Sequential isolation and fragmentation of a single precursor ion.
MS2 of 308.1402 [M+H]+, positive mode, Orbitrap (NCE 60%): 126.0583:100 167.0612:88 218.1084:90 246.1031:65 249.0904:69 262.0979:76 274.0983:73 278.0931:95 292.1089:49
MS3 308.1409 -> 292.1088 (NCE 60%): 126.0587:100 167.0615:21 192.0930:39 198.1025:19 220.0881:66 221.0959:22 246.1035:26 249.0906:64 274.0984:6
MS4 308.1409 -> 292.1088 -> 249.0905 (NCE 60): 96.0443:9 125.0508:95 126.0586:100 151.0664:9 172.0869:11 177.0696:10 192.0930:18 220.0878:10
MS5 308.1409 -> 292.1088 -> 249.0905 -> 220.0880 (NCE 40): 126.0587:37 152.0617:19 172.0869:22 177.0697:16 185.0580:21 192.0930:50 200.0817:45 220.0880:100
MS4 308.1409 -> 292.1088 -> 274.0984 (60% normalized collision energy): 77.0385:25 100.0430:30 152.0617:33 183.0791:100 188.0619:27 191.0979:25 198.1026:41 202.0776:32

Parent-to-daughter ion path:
C15H19FN3O3+ -(CH4)-> C14H15FN3O3+ -(C2H3O)-> C12H12FN3O2+ -(CHO)-> C11H11FN3O+
C15H19FN3O3+ -(CH4)-> C14H15FN3O3+ -(H2O)-> C14H13FN3O2+
{"formula": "C15H18FN3O3", "smiles": "CCc1ncnc(Nc2cc(OC)c(OC)c(OC)c2)c1F"}
